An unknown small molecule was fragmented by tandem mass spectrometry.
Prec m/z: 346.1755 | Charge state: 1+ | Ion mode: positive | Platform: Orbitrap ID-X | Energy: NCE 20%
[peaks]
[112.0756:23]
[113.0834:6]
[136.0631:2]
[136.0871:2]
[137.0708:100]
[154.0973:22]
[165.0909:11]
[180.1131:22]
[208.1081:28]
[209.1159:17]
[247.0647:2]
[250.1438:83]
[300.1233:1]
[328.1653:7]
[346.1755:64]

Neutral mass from [M+H]+: 346.1755 - 1.0073 = 345.1682 Da.
The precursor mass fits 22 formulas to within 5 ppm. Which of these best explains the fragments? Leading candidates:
C13H24ClN7O2 +0.6 ppm, 97%
C12H24N7O3P +1.2 ppm, 97%
C18H23N3O4 -1.8 ppm, 99%
C11H23N9O2S -3.8 ppm, 99%
Fragment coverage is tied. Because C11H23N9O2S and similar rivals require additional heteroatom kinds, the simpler C18H23N3O4 is chosen (-1.8 ppm; RDBE 9).
Main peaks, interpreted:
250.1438 C14H20NO3+, loss of C4H4N2O
209.1159 C10H15N3O2+, loss of C8H9O2
208.1081 C10H14N3O2+, loss of C8H10O2
180.1131 C9H14N3O+, loss of C9H10O3
154.0973 C7H12N3O+, loss of C11H12O3
137.0708 C7H9N2O+, loss of C11H15NO3
112.0756 C6H10NO+, loss of C12H14N2O3
Each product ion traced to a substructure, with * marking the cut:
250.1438 *CCCNC(=O)C(C)Oc1ccc(OCC)cc1
209.1159 *C(C)C(=O)NCCCn1ncccc1=O
208.1081 *C(C)C(=O)NCCCn1ncccc1=O
154.0973 *NCCCn1ncccc1=O
These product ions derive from n1cccc(=O)n1CCCNC(=O)C(C)Oc1ccc(OCC)cc1, molecular formula C18H23N3O4.
